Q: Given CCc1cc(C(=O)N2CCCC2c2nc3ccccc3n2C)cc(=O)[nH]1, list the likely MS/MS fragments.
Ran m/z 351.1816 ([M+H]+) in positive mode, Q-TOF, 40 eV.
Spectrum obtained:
Abundant (above 30% of base peak): [185.1078]
Less abundant (5-30%): [170.0842, 150.0555, 133.0765, 122.0604]
Low abundance (below 5%): [183.0919, 169.0766]
